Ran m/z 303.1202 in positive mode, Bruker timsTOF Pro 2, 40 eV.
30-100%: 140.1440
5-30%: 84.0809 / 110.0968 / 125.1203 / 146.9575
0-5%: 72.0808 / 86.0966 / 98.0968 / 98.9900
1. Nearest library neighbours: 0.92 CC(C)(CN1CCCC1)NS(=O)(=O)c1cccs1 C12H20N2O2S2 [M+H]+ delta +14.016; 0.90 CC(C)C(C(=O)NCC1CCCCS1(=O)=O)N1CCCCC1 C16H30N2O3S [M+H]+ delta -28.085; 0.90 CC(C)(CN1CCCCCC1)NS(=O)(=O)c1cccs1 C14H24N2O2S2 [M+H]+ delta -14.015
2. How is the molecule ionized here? [M+H]+
3. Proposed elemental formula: C13H22N2O2S2
4. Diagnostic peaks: 84.0809 = tetrahydropyridinium (piperidine type)
5. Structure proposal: N(C(C)(C)CN1CCCCC1)S(=O)(=O)c1cccs1
